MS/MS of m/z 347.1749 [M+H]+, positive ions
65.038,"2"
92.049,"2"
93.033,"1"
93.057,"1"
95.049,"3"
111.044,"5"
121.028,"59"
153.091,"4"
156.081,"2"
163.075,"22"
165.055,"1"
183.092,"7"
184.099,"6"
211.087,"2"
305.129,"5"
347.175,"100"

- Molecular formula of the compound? C22H22N2O2
- How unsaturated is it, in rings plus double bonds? 13
- Which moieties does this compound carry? amide, benzene ring, pyridine
- Inferred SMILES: c1ccc(C(=O)Nc2ccc(Cc3ccncc3)cc2)cc1OCCC
- What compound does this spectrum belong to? 3-propoxy-N-[4-(pyridin-4-ylmethyl)phenyl]benzamide
- Instrument: Orbitrap ID-X
- CE: NCE 20/60 merged
